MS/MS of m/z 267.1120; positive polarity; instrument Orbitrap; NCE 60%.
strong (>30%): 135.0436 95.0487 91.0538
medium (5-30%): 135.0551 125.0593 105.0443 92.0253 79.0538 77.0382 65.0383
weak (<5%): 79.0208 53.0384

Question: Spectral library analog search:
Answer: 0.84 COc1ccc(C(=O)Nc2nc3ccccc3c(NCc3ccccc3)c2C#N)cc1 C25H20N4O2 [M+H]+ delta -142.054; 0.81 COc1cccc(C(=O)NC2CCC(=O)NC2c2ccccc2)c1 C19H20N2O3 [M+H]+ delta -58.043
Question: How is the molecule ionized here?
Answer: [M+H]+
Question: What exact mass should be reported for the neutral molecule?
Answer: 266.1055
Question: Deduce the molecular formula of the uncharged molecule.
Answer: C16H14N2O2
Question: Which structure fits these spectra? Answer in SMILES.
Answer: COc1ccc(-c2nc(Cc3ccccc3)no2)cc1
